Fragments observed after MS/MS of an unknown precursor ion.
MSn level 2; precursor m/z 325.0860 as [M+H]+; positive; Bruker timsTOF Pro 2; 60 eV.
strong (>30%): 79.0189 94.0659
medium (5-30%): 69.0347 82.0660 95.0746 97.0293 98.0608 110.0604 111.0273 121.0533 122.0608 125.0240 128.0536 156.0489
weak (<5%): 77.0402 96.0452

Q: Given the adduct [M+H]+, what is the neutral mass? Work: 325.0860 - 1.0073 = 324.0787 Da.
formula_candidates=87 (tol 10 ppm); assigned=C14H16N2O5S; error=+2.3 ppm; rdbe=8
Assign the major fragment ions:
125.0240 C6H5O3+, loss of C8H12N2O2S
98.0608 C5H8NO+, loss of C9H9NO4S
97.0293 C5H5O2+, loss of C9H12N2O3S
94.0659 C6H8N+, loss of C8H9NO5S
79.0189 C5H3O+, loss of C9H14N2O4S
Fragment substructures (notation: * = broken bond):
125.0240 *Cc1ccc(C(=O)O)o1
98.0608 *N1C(=O)CCC1(*)C
97.0293 *C(=O)c1ccc(*)o1
79.0189 *Cc1ccc(*)o1
This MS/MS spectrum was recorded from CC12CCC(=O)N1C(C(=O)NCc1ccc(C(=O)O)o1)CS2, which has the formula C14H16N2O5S.
